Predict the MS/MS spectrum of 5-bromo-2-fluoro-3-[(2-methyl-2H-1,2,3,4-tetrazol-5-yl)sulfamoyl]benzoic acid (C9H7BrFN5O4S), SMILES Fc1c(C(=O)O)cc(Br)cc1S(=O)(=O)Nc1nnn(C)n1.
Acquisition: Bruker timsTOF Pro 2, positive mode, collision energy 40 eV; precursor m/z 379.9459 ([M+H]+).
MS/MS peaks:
Peak: 160.9398 / 4; Peak: 184.9232 / 6; Peak: 199.9275 / 5; Peak: 279.9085 / 4 C7H4BrFNO3S+; Peak: 280.8923 / 100 C7H3BrFO4S+; Peak: 297.9740 / 9; Peak: 333.9314 / 6; Peak: 361.9348 / 2 C9H6BrFN5O3S+.
